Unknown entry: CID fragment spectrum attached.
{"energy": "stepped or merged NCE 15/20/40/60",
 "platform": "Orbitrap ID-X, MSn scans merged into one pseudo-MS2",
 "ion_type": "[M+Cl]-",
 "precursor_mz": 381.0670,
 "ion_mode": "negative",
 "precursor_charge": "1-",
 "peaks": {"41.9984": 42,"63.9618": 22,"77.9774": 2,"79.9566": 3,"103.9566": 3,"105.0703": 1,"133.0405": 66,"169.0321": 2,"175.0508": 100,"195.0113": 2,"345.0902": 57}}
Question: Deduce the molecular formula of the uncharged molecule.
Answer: C17H18N2O4S
Question: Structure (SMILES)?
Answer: CC(=O)Nc1cccc(NC(=O)CS(=O)(=O)Cc2ccccc2)c1
